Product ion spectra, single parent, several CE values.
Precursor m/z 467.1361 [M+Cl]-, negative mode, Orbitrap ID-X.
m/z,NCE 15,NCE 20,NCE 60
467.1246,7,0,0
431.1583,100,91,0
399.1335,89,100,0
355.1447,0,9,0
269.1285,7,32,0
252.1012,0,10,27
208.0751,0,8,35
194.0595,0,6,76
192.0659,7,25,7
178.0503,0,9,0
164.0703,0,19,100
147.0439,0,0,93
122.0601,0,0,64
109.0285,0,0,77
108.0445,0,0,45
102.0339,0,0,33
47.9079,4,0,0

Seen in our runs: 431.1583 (C25H23N2O5-) tops the low-energy scan, 164.0703 (C9H10NO2-) tops the high-energy scan.
Question: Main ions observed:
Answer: 431.1583 C25H23N2O5-, 399.1335 C24H19N2O4-, 269.1285 C16H17N2O2-, 192.0659 C10H10NO3-, 164.0703 C9H10NO2-, 147.0439 C9H7O2-, 122.0601 C7H8NO-, 109.0285 C6H5O2-
Question: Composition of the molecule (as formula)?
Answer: C25H24N2O5
Question: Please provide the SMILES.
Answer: COc1cccc(NC(=O)C(Cc2ccccc2)NC(=O)C2COc3ccccc3O2)c1
Question: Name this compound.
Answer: EiM08-08788
